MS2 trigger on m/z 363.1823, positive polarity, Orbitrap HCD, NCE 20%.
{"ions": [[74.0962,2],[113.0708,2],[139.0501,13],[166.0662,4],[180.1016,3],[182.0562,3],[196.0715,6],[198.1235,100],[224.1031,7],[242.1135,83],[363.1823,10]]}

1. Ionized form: [M+H]+
2. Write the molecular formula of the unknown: C18H23FN4O3
3. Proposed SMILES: c1cc(NC(=O)N2CCC3(C2)NC(=O)N(C(C)C)C3=O)cc(F)c1CC
